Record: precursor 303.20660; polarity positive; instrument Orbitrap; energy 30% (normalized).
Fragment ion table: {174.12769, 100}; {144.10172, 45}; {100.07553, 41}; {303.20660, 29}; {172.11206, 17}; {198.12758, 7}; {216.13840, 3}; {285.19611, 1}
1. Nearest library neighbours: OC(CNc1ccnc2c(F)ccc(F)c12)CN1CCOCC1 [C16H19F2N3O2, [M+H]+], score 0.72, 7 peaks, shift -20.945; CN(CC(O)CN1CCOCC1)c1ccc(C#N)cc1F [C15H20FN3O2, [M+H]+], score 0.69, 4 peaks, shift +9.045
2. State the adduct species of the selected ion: [M+H]+
3. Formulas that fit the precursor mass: C18H26N2O2 (-0.3 ppm), C8H24F2N8O2 (+1.0 ppm), C11H26N8S (-2.6 ppm), C15H27FN2O3 (-4.1 ppm), C11H23FN8O (+4.8 ppm); 7 CHNOPSFCl formulas within 5 ppm
4. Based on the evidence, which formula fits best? C18H26N2O2
5. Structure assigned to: 1-(4-morpholinyl)-3-(2,3,5-trimethyl-1H-indol-1-yl)-2-propanol
6. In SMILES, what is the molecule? Cc1ccc2c(c1)c(C)c(C)n2CC(O)CN1CCOCC1
